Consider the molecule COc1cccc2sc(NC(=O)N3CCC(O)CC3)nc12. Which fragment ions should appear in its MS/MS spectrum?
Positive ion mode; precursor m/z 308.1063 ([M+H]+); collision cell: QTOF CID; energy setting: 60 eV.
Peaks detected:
(84.081,11) "C5H10N+"
(96.003,2)
(106.029,5) "C6H4NO+"
(108.999,7)
(136.009,14) "C6H4N2S+"
(164.004,7) "C7H4N2OS+"
(166.020,10) "C7H6N2OS+"
(192.000,100) "C8H4N2O2S+"
(207.023,6) "C9H7N2O2S+"
CCS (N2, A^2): 173.2
